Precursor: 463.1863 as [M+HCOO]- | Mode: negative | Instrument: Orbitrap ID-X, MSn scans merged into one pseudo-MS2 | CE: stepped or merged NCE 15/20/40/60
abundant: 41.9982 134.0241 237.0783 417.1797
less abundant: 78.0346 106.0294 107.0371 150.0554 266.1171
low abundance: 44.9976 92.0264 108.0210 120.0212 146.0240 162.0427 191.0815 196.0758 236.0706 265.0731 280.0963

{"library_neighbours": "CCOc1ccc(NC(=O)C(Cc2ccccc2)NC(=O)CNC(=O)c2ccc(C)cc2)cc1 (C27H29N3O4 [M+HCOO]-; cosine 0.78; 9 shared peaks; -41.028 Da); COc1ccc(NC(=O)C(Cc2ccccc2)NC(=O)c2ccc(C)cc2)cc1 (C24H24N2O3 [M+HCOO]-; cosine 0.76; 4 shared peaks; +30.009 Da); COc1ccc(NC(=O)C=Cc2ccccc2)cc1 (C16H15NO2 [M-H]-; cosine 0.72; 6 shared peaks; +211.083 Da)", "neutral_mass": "418.1893", "candidate_formulas": "C15H28Cl2N10 (+1.3 ppm), C12H29Cl2FN10O (-1.4 ppm), C25H26N2O4 (-2.8 ppm); 68 CHNOPSFCl formulas within 5 ppm", "formula": "C25H26N2O4", "smiles": "COc1ccc(C(=O)NC(Cc2ccccc2)C(=O)Nc2ccc(OCC)cc2)cc1"}
